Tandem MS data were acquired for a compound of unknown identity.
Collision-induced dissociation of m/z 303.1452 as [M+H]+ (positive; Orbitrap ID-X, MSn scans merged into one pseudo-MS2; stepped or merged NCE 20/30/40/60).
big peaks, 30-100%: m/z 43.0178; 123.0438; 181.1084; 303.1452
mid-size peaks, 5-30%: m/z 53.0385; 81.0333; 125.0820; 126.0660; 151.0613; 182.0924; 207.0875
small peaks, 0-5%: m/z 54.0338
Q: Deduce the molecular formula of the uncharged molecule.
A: C15H18N4O3
Q: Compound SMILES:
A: Cc1cc(C(=O)Nc2nn(C)c3c2CC(C)C(=O)N3)c(C)o1
